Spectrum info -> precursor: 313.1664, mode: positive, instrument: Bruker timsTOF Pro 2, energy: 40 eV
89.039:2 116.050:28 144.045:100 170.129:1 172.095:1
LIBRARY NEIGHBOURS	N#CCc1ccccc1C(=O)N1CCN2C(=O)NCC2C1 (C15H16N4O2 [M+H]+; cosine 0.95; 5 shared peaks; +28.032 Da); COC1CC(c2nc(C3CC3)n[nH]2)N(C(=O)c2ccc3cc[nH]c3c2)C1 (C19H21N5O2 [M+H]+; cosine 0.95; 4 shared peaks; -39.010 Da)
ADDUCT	[M+H]+
FORMULA	C17H20N4O2
SMILES	O=C(c1ccc2[nH]ccc2c1)N1CCCC(N2CCNC2=O)C1
NAME	1-[1-(1H-indole-5-carbonyl)piperidin-3-yl]imidazolidin-2-one
